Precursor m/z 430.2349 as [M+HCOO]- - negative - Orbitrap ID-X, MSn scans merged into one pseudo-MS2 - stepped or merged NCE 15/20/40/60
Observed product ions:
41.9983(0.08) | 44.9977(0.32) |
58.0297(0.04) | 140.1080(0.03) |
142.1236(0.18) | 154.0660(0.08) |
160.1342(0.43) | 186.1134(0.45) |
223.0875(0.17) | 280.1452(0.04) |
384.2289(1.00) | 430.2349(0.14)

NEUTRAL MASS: 385.2365
FORMULA: C22H31N3O3
FRAGMENTS: 384.2289 C22H30N3O3-, 280.1452 C17H18N3O-, 223.0875 C14H11N2O-, 186.1134 C9H16NO3-, 160.1342 C8H18NO2-, 154.0660 C11H8N-, 142.1236 C8H16NO-, 41.9983 CNO-
DIAGNOSTIC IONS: 41.9983 = cyanate
SMILES: CC(NC(=O)NC(CO)CC(O)C(C)(C)C)c1ccc(-c2ccncc2)cc1
